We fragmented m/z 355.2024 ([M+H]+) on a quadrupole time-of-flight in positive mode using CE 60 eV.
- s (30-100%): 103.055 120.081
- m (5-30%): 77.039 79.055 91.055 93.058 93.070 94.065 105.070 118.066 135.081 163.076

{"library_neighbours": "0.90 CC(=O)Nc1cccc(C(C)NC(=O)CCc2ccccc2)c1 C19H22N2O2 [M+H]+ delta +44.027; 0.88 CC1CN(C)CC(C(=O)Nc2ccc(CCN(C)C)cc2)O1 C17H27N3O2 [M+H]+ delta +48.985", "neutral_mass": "354.1943", "candidate_formulas": "C14H32ClN4O2P (0.0 ppm), C21H26N2O3 (+2.2 ppm), C11H27FN8O2S (-3.0 ppm), C16H26F4N2O2 (+5.9 ppm); 44 CHNOPSFCl formulas within 10 ppm", "formula": "C21H26N2O3", "diagnostic_ions": "91.055 = benzyl/tropylium, 77.039 = phenyl", "rdbe": "10", "smiles": "COc1ccc2c(c1)CC(C(=O)Nc1ccc(CCN(C)C)cc1)CO2", "name": "N-{4-[2-(dimethylamino)ethyl]phenyl}-6-methoxy-3,4-dihydro-2H-1-benzopyran-3-carboxamide"}
